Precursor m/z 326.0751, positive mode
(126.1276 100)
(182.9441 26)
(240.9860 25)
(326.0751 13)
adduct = [M+H]+
formula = C15H20BrNO2
fragments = 240.9860 C10H10BrO2+; 182.9441 C7H4BrO+; 126.1276 C8H16N+
neutral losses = C5H11N (piperidine) to 240.9860
smiles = CC(CN1CCCCC1)OC(=O)c1ccccc1Br
instrument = Orbitrap ID-X
collision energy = NCE 30
